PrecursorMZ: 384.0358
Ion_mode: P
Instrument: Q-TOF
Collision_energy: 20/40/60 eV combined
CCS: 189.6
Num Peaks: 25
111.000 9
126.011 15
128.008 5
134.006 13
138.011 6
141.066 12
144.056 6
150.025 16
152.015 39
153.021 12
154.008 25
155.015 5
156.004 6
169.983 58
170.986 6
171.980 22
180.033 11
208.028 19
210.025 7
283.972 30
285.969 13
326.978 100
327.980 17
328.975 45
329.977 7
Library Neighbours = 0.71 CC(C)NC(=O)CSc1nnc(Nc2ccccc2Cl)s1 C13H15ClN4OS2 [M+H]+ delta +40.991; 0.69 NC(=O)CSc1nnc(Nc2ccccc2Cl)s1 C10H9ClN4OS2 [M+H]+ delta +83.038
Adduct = [M+H]+
Neutral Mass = 383.0277
Formula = C14H14ClN5O2S2
Precursor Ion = C14H15ClN5O2S2+
Name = 1-[2-({5-[(2-chlorophenyl)amino]-1,3,4-thiadiazol-2-yl}sulfanyl)acetyl]-3-(prop-2-en-1-yl)urea
Smiles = C(Sc1nnc(Nc2ccccc2Cl)s1)C(=O)NC(=O)NCC=C
